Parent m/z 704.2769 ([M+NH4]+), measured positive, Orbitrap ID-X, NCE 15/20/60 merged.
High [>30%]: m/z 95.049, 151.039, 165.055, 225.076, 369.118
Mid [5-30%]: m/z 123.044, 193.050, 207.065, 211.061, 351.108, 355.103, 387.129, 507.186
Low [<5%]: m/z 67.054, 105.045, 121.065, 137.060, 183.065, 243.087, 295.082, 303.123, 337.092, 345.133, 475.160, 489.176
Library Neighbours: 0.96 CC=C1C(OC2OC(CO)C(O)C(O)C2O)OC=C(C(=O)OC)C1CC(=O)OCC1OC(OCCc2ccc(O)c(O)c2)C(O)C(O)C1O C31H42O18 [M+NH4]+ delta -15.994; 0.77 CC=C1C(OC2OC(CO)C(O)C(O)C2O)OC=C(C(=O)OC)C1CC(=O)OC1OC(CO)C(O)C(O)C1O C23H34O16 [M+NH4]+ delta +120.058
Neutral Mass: 686.2422
Formula: C31H42O17
Class: Saccharolipids
Name: Nuezhenide
Smiles: CC=C1C(OC2OC(CO)C(O)C(O)C2O)OC=C(C(=O)OC)C1CC(=O)OCC1OC(OCCc2ccc(O)cc2)C(O)C(O)C1O
Reported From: Ligustrum lucidum, Ligustrum japonicum and others
